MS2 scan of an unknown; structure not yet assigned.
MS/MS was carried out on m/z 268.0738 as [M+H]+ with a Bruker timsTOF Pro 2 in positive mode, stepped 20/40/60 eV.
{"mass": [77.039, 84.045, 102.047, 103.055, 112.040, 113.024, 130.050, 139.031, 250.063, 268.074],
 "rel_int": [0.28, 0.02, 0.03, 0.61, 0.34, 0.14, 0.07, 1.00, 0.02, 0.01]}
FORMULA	C13H14ClNO3
SMILES	O=C(O)C1CC1C(=O)NC(C)c1ccccc1Cl
